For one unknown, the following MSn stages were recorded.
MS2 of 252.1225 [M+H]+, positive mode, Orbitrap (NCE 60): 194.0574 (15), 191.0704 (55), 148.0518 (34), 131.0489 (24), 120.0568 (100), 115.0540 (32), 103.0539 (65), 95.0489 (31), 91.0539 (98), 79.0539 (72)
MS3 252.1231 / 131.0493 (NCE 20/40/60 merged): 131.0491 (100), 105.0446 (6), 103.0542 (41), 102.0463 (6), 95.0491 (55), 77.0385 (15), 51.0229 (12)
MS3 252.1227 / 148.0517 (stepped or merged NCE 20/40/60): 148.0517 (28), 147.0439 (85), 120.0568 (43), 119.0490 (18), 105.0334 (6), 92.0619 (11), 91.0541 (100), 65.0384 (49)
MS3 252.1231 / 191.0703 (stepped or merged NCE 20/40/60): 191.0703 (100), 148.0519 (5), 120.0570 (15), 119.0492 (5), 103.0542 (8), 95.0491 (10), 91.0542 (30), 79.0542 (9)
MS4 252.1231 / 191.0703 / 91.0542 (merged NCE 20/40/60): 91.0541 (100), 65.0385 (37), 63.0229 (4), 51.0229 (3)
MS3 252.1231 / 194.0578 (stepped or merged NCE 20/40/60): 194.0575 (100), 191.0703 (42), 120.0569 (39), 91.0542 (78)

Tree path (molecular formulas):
C13H18NO4+, minus C4H11NO3 gives C9H7O+
C13H18NO4+, minus C4H10NO2 gives C9H8O2+
C13H18NO4+, minus C2H7NO gives C11H11O3+, minus C4H4O3 gives C7H7+
C13H18NO4+, minus C3H8N gives C10H10O4+
{"formula": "C13H17NO4", "class": "Benzene and substituted derivatives / Benzoic acids and derivatives", "smiles": "C=CCc1cc(OC)c(O)c(C(=O)NCCO)c1", "name": "Alibendol"}
